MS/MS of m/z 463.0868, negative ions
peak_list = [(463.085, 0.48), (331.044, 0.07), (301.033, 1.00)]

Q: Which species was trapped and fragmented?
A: [M-H]-
Q: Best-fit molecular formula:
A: C21H20O12
Q: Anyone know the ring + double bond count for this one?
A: 12
Q: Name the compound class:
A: Flavonoid glycosides
Q: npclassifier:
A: Shikimates and Phenylpropanoids; Flavonoids; Flavonols
Q: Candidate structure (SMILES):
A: O=c1c(O)c(-c2ccc(O)c(OC3OC(CO)C(O)C(O)C3O)c2)oc2cc(O)cc(O)c12
Q: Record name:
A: quercetin-3'-glucoside
Q: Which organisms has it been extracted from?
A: Gossypium hirsutum, Gossypium arboreum
Q: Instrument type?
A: Orbitrap ID-X
Q: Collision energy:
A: 20% (normalized)
